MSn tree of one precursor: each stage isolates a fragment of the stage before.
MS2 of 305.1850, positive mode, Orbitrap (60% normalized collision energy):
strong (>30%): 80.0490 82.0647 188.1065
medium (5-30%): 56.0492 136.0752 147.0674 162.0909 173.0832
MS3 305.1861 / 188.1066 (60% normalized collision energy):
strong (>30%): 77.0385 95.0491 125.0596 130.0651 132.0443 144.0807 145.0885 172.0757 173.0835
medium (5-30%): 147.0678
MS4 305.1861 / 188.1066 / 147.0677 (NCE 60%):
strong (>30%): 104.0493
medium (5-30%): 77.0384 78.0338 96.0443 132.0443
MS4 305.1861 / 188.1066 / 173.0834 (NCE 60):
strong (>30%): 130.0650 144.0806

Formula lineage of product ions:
C17H25N2O3+, minus C5H11NO2 gives C12H14NO+, minus C3H5 gives C9H9NO+
C17H25N2O3+, minus C5H11NO2 gives C12H14NO+, minus CH3 gives C11H11NO+
PRECURSOR_TYPE:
[M+H]+
Predicted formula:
C17H24N2O3
Molecular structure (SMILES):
COc1cccc(N2CC3CC2CN3C(=O)OC(C)(C)C)c1
